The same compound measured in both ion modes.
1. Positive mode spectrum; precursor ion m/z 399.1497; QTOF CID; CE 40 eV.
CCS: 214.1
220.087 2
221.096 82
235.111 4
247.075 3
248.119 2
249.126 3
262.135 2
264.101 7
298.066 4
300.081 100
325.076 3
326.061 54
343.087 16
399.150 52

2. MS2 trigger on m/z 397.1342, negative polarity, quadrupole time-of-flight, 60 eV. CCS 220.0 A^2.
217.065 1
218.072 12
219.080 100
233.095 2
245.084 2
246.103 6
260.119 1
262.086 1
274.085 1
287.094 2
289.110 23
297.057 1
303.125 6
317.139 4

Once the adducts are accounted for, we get 398.1424 from 399.1497 as [M+H]+; 398.1415 from 397.1342 as [M-H]-.
Provide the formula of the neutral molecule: C20H22N4O3S
Fragment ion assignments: from the [M+H]+ precursor, 343.087 C16H15N4O3S+; 326.061 C16H12N3O3S+; 325.076 C16H13N4O2S+; 300.081 C15H14N3O2S+; 298.066 C15H12N3O2S+
Proposed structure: CCC(C)NC(=O)c1ccc(Nc2ncnc3ccc(S(C)(=O)=O)cc23)cc1
